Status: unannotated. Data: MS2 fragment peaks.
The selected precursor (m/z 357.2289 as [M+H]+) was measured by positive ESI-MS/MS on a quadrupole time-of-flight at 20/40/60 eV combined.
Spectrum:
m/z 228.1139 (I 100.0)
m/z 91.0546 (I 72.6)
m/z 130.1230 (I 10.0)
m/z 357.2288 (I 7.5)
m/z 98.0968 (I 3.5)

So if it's [M+H]+, the molecule itself is 357.2289 - 1.0073 = 356.2216 Da.
Candidate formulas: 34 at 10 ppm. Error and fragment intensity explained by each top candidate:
C13H28N10S -0.8 ppm, 100%
C20H28N4O2 +1.1 ppm, 100%
C15H29ClN8 +3.5 ppm, 100%
C16H24N10 +8.7 ppm, 100%
No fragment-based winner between C20H28N4O2 and C16H24N10; C20H28N4O2 is assigned (+1.1 ppm, RDBE 9).
Given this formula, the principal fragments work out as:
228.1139 C13H14N3O+, loss of C7H15NO
130.1230 C7H16NO+, loss of C13H13N3O
98.0968 C6H12N+, loss of C14H17N3O2
91.0546 C7H7+, loss of C13H22N4O2; benzyl/tropylium
Assign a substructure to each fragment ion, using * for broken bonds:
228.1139 *C(=O)NCCc1nccn1Cc1ccccc1
130.1230 *N1CCCC(OC)CC1
98.0968 *C1CCCN(*)CC1
91.0546 *Cc1ccccc1
Confirmed: COC1CCCN(C(=O)NCCc2nccn2Cc2ccccc2)CC1 (C20H28N4O2).
